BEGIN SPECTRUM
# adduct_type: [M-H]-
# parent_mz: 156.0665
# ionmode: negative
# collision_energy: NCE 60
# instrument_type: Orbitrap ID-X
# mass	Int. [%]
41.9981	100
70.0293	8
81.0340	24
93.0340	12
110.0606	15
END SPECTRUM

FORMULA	C7H11NO3
NEUTRAL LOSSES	CH2O2 (formic acid (or H2O + CO)) to 110.0606
DIAGNOSTIC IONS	41.9981 = cyanate
RDBE	3
GROUPS	carboxylic acid, lactam
SMILES	O=C(O)CC1CCC(=O)NC1
